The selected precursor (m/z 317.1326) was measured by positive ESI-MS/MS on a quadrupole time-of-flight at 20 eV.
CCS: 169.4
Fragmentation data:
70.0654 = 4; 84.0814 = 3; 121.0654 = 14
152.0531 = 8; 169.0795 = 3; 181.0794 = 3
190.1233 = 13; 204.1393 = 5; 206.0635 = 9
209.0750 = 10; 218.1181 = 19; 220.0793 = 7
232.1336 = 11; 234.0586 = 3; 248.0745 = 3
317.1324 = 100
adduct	[M+H]+
formula	C17H20N2O2S
smiles	c1cc(OCC(=O)N2CCCCC2c2nccs2)ccc1C
